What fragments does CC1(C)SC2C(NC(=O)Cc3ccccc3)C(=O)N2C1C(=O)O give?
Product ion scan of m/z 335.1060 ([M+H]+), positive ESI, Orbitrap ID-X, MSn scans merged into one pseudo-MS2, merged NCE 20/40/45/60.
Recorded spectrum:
+++, above 30% of base peak	91.0541 [C7H7+]; 114.0371 [C5H8NS+]; 160.0425 [C6H10NO2S+]; 176.0705 [C10H10NO2+]; 335.1052 [C16H19N2O4S+]
++, 5-30%	43.0178 [C2H3O+]; 44.9793 [CHS+]; 46.9950 [CH3S+]; 53.0385 [C4H5+]; 58.9949 [C2H3S+]; 65.0385 [C5H5+]; 81.0445 [C4H5N2+]; 87.0261 [C4H7S+]; 98.0235 [C4H4NO2+]; 128.0527 [C6H10NS+]; 159.0916 [C10H11N2+]
